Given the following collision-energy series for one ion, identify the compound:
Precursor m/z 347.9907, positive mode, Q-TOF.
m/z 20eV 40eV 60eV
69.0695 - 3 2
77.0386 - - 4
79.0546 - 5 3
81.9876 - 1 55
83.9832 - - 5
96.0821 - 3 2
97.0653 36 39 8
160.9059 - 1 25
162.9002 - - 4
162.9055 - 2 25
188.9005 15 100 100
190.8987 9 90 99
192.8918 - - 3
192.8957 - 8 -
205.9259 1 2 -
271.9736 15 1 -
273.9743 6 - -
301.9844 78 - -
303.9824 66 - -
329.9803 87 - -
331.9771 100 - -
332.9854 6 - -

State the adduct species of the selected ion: [M+H]+. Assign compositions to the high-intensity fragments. 329.9803 C12H13BrNO3S+, 301.9844 C11H13BrNO2S+, 271.9736 C10H11BrNOS+, 188.9005 C5H2BrOS+, 160.9059 C4H2BrS+, 97.0653 C6H9O+, 81.9876 C4H2S+. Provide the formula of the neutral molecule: C12H14BrNO4S. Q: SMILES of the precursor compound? C1COCCC1(CNC(=O)c1csc(Br)c1)C(=O)O. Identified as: 4-{[(5-bromothiophen-3-yl)formamido]methyl}oxane-4-carboxylic acid.
